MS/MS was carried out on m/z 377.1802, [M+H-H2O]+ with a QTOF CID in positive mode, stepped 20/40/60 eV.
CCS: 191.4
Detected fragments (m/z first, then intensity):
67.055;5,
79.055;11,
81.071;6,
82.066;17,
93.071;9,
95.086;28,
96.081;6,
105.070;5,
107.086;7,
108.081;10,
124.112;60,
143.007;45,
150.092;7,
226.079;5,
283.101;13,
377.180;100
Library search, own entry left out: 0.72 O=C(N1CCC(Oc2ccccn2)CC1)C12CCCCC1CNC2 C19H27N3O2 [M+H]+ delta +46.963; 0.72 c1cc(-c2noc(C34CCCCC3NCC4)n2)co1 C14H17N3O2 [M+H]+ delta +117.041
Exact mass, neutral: 394.1823
Which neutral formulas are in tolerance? C21H28ClFN2O2 (+2.9 ppm), C17H26F4N4S (+5.2 ppm), C11H26N10O4S (-6.2 ppm); 92 CHNOPSFCl formulas within 10 ppm
Give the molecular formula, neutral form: C21H28ClFN2O2
Assign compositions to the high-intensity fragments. 143.007 C7H5ClF+; 124.112 C8H14N+; 95.086 C7H11+
Give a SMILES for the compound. OC1(C2CC2)CCN(C(=O)NCC2(c3cccc(Cl)c3F)CCCC2)CC1
